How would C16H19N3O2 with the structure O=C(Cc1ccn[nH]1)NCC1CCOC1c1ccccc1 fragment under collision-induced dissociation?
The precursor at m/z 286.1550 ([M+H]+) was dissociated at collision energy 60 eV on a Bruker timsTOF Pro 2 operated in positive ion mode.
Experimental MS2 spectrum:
{81.0450, 999}
{91.0548, 61}
{109.0403, 311}
{115.0546, 78}
{127.0555, 51}
{128.0626, 324}
{141.0704, 32}
CCS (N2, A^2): 168.2
